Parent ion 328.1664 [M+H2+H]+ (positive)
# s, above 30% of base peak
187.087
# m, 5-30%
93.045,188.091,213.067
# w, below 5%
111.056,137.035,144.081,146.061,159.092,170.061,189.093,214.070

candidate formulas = C18H19N3O3 (+2.6 ppm), C16H16FN7 (-5.1 ppm), C10H24ClN7OS (-5.2 ppm), C14H25ClFNO4 (-6.6 ppm), C15H20F5NO (-9.3 ppm); 38 CHNOPSFCl formulas within 10 ppm
formula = C18H19N3O3
fragments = 213.067 C12H9N2O2+; 187.087 C11H11N2O+; 159.092 C10H11N2+; 93.045 C5H5N2+
smiles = CC(=O)N1CCCN(C(=O)c2ccc(=O)n(C)c2)c2ccccc21
instrument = Bruker timsTOF Pro 2
collision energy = 40 eV
ccs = 187.9
